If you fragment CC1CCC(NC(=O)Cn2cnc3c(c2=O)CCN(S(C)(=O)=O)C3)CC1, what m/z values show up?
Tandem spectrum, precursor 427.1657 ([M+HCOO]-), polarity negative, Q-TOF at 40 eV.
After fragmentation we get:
> 63.963 201 O2S-
> 78.986 999 CH3O2S-
> 78.989 184
> 228.046 240
> 242.057 166
> 242.062 70
CCS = 202.6
